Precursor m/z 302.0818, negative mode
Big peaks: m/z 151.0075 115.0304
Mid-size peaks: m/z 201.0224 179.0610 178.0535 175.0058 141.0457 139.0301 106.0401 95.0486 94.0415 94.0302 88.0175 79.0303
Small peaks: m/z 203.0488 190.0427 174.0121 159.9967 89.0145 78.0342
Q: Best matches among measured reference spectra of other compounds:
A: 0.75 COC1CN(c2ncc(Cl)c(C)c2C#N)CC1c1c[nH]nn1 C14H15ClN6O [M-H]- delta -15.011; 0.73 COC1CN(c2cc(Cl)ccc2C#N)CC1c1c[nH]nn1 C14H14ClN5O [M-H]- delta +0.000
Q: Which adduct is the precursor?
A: [M-H]-
Q: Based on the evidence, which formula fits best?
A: C14H14ClN5O
Q: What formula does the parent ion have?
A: C14H13ClN5O-
Q: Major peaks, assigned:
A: 175.0058 C9H4ClN2-; 151.0075 C7H4ClN2-; 141.0457 C9H5N2-; 139.0301 C9H3N2-; 115.0304 C7H3N2-; 106.0401 C5H4N3-; 94.0415 C4H4N3-; 88.0175 C6H2N-
Q: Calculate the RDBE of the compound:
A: 10
Q: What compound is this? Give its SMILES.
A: COC1CN(c2ccc(C#N)c(Cl)c2)CC1c1c[nH]nn1
Q: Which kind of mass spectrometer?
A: Bruker timsTOF Pro 2
Q: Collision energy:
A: 60 eV
Q: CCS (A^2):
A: 174.8
